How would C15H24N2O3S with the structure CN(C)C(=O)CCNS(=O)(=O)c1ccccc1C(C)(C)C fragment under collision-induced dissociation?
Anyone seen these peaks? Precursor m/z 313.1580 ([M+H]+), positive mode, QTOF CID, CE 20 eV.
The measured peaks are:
mz = [70.065, 91.054, 100.076, 123.027, 137.038, 179.049, 181.069, 183.066, 197.064, 226.090, 284.133, 313.159]
intensity = [41, 235, 107, 94, 59, 367, 590, 43, 83, 346, 35, 999]
assignment = ["C4H8N+", "", "C5H10NO+", "", "C3H9N2O2S+", "", "C10H13OS+", "", "C10H13O2S+", "C11H16NO2S+", "", "C15H25N2O3S+"]
Collision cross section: 172.8
